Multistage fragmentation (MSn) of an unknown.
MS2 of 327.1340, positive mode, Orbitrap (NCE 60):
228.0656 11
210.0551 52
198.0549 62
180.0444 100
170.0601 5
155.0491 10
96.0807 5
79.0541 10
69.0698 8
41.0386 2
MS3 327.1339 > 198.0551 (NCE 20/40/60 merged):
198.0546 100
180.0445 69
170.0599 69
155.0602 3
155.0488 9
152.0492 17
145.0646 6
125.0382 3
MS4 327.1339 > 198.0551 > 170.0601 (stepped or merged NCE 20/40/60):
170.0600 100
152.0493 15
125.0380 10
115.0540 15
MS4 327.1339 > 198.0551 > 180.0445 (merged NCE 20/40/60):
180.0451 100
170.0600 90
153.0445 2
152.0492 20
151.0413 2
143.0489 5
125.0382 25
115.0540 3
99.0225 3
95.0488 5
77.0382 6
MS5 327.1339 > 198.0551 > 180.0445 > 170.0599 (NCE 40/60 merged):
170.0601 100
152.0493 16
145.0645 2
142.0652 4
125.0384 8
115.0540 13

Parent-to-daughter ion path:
C18H19N2O4+ -(C6H11NO2)-> C12H8NO2+ -(CO)-> C11H8NO+
C18H19N2O4+ -(C6H11NO2)-> C12H8NO2+ -(H2O)-> C12H6NO+
{"adduct": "[M+H]+", "formula": "C18H18N2O4", "class": "Isoquinolines and derivatives / Isoquinolones and derivatives", "smiles": "c12cccc3cccc(c13)C(=O)N(CCCCCC(=O)NO)C2=O", "name": "scriptaid"}
